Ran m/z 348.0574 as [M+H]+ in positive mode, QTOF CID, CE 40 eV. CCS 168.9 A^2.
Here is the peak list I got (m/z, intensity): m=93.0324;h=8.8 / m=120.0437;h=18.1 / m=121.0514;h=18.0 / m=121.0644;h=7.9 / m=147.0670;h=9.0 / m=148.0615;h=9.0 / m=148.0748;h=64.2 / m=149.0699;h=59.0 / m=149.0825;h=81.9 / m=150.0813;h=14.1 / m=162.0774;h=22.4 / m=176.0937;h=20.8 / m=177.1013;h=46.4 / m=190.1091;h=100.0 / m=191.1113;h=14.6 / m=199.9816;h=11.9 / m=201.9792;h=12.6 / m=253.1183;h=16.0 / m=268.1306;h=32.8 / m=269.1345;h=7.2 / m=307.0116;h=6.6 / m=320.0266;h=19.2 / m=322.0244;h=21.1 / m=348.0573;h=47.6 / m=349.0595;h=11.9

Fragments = 190.1091 C9H12N5+; 149.0825 C7H9N4+; 148.0748 C7H8N4+
Formula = C13H14BrN7
Rdbe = 10
Smiles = c1(CN(C)c2ncnc3c2ncn3CC)ncc(Br)cn1
